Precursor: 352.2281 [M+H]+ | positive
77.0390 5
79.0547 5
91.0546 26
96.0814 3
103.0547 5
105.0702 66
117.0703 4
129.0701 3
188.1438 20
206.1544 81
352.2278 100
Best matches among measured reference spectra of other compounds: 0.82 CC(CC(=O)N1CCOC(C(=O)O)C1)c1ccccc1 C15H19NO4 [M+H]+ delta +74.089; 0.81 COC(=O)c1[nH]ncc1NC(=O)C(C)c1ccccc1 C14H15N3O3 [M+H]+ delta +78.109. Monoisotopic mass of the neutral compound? 351.2198. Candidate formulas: C23H29NO2 (+2.8 ppm), C15H34ClN5S (-4.3 ppm), C15H33N3O4S (+4.7 ppm), C18H30ClN5 (+5.3 ppm), C18H29F4NO (+6.5 ppm); 23 CHNOPSFCl formulas within 10 ppm. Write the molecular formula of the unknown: C23H29NO2. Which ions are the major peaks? 206.1544 C13H20NO+; 188.1438 C13H18N+; 105.0702 C8H9+; 91.0546 C7H7+; 77.0390 C6H5+. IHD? 10. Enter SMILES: CC(CC(=O)N1CCC(CO)(Cc2ccccc2)CC1)c1ccccc1. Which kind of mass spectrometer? Bruker timsTOF Pro 2. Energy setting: stepped 20/40/60 eV. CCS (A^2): 186.9.
